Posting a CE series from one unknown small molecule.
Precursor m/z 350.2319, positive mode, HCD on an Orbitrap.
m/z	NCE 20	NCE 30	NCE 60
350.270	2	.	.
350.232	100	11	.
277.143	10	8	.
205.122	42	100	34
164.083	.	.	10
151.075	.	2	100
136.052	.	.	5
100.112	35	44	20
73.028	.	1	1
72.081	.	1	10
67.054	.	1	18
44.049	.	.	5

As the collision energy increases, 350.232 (C20H32NO4+) gives way to 151.075 (C9H11O2+) as the dominant ion.
{"adduct": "[M+H]+", "fragments": "277.143 C16H21O4+, 205.122 C13H17O2+, 151.075 C9H11O2+, 100.112 C6H14N+, 67.054 C5H7+", "formula": "C20H31NO4", "smiles": "CCN(CC)CCOC(=O)C1(c2ccc(OC)c(OC)c2)CCCC1"}
